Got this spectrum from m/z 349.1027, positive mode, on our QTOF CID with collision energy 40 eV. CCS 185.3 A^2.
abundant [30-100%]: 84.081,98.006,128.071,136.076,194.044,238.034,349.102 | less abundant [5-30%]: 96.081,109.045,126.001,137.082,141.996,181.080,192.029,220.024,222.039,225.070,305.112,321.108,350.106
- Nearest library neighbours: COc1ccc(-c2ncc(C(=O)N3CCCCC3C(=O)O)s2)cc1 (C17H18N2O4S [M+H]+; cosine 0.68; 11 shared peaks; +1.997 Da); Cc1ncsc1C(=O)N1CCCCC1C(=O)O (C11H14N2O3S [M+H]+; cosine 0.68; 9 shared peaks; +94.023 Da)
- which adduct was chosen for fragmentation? [M+H]+
- Chemical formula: C17H17FN2O3S
- Exercise: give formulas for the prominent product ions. 305.112 C16H18FN2OS+; 220.024 C11H7FNOS+; 194.044 C10H9FNS+; 192.029 C10H7FNS+; 128.071 C6H10NO2+; 109.045 C7H6F+; 98.006 C4H4NS+; 84.081 C5H10N+
- Double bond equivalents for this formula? 10
- Inferred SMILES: O=C(O)C1CCCCN1C(=O)c1cnc(Cc2ccc(F)cc2)s1
- Which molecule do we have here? (2R)-1-{2-[(4-fluorophenyl)methyl]-1,3-thiazole-5-carbonyl}piperidine-2-carboxylic acid
